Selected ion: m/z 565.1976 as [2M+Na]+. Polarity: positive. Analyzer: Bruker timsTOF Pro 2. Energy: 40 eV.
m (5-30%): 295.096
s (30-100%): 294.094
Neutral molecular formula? C13H18FNO2S
